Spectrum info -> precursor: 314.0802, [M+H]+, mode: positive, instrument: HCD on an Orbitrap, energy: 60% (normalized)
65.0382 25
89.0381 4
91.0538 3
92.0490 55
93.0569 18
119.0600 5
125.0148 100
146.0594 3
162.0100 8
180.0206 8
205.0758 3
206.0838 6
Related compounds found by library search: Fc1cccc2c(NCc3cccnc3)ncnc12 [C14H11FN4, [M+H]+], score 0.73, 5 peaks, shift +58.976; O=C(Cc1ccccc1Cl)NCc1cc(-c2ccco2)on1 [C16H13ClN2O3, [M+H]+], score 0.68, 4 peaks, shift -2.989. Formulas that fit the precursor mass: C15H12ClN5O (-0.4 ppm), C7H14Cl2FN9 (-1.3 ppm), C13H16FN3OS2 (+3.3 ppm), C12H13ClFN5O2 (-4.0 ppm); 29 CHNOPSFCl formulas within 5 ppm. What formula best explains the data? C15H12ClN5O. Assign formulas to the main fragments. 125.0148 C7H6Cl+; 91.0538 C7H7+; 89.0381 C7H5+. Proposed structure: O=C(NCc1ccccc1Cl)c1nnn(-c2ccccc2)n1.
